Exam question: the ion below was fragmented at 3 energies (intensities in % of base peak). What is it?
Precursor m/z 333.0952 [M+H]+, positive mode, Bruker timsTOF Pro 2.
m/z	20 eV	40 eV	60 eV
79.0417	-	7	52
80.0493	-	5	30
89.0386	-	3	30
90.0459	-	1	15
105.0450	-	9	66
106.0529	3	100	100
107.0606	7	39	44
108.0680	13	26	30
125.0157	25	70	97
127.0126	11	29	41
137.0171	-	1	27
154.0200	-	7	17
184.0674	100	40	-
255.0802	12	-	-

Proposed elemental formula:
C13H20N2O4S2
Which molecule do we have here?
N-(2-{[dimethyl(oxo)-lambda6-sulfanylidene]amino}phenyl)-1-(oxolan-2-yl)methanesulfonamide
Output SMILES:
S(=O)(=O)(CC1CCCO1)Nc1ccccc1N=S(C)(C)=O
